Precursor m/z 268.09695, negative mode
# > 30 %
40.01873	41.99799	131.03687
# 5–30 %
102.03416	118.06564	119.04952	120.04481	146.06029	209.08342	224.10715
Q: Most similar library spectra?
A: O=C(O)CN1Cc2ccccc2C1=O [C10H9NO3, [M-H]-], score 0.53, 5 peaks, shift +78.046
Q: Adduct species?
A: [M-H]-
Q: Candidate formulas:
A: C8H19N3O5S (-1.2 ppm), C11H15F4NO2 (+1.2 ppm), C14H17F2NS (-2.8 ppm), C16H15NO3 (-3.6 ppm), C8H17ClFN5O2 (-4.7 ppm); 12 CHNOPSFCl formulas within 5 ppm
Q: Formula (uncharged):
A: C16H15NO3
Q: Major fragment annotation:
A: 131.03687 C8H5NO-; 41.99799 CNO-; 40.01873 C2H2N-
Q: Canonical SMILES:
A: CC(NC(=O)c1ccccc1C(=O)O)c1ccccc1
Q: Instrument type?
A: Orbitrap ID-X
Q: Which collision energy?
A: NCE 60%
